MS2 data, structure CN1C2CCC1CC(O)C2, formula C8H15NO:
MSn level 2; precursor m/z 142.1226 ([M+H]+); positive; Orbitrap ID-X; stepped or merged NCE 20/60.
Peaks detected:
142.1222 100 C8H16NO+
98.0960 10 C6H12N+
58.0648 7 C3H8N+
67.0539 6 C5H7+
93.0695 5 C7H9+
91.0538 4 C7H7+
57.0570 3 C3H7N+
55.0539 3 C4H7+
